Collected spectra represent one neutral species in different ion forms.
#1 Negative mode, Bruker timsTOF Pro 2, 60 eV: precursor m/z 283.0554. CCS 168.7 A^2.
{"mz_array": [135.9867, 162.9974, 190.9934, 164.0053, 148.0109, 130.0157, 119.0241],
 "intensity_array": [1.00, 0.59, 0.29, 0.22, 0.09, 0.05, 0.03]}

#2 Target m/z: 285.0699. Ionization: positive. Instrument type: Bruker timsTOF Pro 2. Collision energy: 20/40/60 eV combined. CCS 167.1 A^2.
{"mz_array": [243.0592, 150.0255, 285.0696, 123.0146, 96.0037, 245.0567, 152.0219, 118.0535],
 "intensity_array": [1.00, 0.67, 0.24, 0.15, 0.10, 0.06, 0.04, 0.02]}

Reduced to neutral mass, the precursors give 284.0627 from 283.0554 as [M-H]-, 284.0626 from 285.0699 as [M+H]+.
formula	C15H12N2O2S
fragments	from the [M-H]- precursor, 190.9934 C8H3N2O2S-, 164.0053 C7H4N2OS-, 162.9974 C7H3N2OS-, 148.0109 C7H4N2S-
smiles	CC(=O)Nc1nc2ccc(Oc3ccccc3)cc2s1
name	N-(6-phenoxy-1,3-benzothiazol-2-yl)acetamide
